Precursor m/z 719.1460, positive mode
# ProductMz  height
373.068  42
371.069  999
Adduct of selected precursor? [2M+Na]+. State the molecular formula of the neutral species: C16H16N2O5S. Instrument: Bruker timsTOF Pro 2. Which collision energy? 20/40/60 eV combined. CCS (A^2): 244.6.
